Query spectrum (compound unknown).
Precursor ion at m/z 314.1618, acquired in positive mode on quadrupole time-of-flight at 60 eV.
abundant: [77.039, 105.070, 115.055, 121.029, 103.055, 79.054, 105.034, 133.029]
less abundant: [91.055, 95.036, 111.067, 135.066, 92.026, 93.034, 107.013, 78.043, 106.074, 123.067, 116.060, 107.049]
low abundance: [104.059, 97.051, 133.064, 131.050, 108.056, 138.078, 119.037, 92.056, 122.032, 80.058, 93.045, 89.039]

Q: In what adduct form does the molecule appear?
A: [M+H]+
Q: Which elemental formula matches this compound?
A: C16H19N5O2
Q: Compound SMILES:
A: C=CCOc1ccccc1C(=O)N1CCN(c2nc[nH]n2)CC1
